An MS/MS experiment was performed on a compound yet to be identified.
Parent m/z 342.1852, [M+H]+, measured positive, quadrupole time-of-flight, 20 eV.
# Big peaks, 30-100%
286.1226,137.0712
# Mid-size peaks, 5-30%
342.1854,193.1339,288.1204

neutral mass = 341.1773
precursor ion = C16H28N3O3S+
fragments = 286.1226 C12H20N3O3S+, 193.1339 C11H17N2O+, 137.0712 C7H9N2O+
neutral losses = C4H8 (butene) to 286.1226
formula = C16H27N3O3S
rdbe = 5
groups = amide, sulfone, pyrazole
smiles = CC(C)c1cc(C(=O)N(C)C2CCS(=O)(=O)C2)nn1C(C)(C)C
